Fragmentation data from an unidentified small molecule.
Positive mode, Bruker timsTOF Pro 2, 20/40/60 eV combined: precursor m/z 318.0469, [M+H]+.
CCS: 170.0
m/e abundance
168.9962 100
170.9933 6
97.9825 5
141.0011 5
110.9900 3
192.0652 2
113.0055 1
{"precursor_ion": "C12H16NO5S2+", "fragments": "168.9962 C7H5O3S+; 141.0011 C6H5O2S+; 97.9825 C4H2OS+", "formula": "C12H15NO5S2", "rdbe": "6", "smiles": "COC(=O)c1ccc(C(=O)N(C)C2CCS(=O)(=O)C2)s1"}
